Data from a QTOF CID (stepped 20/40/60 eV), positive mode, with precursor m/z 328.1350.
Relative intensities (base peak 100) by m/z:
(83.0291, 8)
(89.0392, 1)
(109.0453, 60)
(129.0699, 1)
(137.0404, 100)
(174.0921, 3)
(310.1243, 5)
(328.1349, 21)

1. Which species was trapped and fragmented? [M+H]+
2. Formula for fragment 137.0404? C8H6FO+
3. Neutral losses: H2O (water) to 310.1243
4. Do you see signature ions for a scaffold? 109.0453 = fluorobenzyl
5. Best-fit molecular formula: C19H18FNO3
6. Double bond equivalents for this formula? 11
7. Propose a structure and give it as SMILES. Cc1c(F)cccc1C(=O)N1CC(C(=O)O)C(c2ccccc2)C1
